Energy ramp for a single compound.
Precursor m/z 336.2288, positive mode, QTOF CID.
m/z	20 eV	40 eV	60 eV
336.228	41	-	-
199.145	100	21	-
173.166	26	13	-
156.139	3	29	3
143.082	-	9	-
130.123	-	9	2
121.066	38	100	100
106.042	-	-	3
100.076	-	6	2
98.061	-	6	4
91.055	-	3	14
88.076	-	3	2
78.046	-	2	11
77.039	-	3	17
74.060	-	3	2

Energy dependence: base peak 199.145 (C10H19N2O2+) at low CE -> 121.066 (C8H9O+) at high CE.
{"adduct": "[M+H]+", "fragments": "199.145 C10H19N2O2+; 173.166 C9H21N2O+; 156.139 C9H18NO+; 121.066 C8H9O+; 91.055 C7H7+; 78.046 C6H6+; 77.039 C6H5+", "formula": "C18H29N3O3", "smiles": "COc1ccc(CNC(=O)NCC2CN(CC(C)C)CCO2)cc1", "name": "3-[(4-methoxyphenyl)methyl]-1-{[4-(2-methylpropyl)morpholin-2-yl]methyl}urea"}
